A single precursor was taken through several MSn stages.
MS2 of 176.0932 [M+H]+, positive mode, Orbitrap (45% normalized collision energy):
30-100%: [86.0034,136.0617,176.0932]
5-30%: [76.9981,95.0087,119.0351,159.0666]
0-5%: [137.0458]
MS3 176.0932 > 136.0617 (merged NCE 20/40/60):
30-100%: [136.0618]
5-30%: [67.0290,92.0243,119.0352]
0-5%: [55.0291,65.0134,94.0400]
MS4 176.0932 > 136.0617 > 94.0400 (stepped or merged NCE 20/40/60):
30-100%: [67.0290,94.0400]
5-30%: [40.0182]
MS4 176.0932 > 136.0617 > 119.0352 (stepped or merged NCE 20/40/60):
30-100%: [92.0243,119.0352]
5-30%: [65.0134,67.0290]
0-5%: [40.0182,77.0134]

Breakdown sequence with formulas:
C8H10N5+ -(C3H4)-> C5H6N5+ -(CH2N2)-> C4H4N3+
C8H10N5+ -(C3H4)-> C5H6N5+ -(H3N)-> C5H3N4+
1. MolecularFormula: C8H9N5
2. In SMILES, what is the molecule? CC=Cn1cnc2c(N)ncnc21
3. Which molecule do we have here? (Z)-9-Propenyladenine
